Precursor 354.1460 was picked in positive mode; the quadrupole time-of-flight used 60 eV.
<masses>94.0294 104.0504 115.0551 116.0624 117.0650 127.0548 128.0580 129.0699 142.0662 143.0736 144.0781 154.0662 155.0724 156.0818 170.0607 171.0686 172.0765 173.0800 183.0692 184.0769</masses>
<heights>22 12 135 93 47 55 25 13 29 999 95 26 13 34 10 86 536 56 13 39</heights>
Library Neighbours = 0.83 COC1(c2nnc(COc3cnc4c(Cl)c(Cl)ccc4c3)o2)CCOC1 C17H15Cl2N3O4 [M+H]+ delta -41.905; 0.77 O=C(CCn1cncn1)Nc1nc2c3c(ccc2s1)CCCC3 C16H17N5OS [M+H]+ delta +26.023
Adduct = [M+H]+
Neutral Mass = 353.1376
Formula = C19H19N3O4
Fragments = 184.0769 C12H10NO+, 172.0765 C11H10NO+, 171.0686 C11H9NO+, 156.0818 C11H10N+, 143.0736 C10H9N+
Groups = methoxy; benzene ring; pyridine
Smiles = COC1(c2nnc(COc3ccc(-c4ccccc4)nc3)o2)CCOC1
